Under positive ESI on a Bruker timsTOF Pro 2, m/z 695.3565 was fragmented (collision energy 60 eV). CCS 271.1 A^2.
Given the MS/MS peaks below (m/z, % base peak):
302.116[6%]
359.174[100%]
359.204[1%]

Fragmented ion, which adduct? [2M+Na]+
Write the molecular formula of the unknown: C21H24N2O2
Fragmentation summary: 359.174 C21H24N2NaO2+; 302.116 C18H17NNaO2+
Canonical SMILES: Cc1ccc(C(=O)NC(Cc2ccccc2)C(=O)NC2CC2)c(C)c1
